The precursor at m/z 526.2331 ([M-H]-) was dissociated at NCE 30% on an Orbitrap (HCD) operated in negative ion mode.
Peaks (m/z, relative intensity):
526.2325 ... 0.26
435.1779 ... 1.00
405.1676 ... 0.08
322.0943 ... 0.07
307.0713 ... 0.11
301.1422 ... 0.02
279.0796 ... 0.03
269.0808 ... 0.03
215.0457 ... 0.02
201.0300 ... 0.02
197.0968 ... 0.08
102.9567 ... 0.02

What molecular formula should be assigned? C31H33N3O5. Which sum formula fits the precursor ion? C31H32N3O5-. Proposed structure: Cc1cc(C(O)=C2C(=O)C(=O)N(CCCN3CCOCC3)C2c2ccncc2)ccc1OCc1ccccc1.
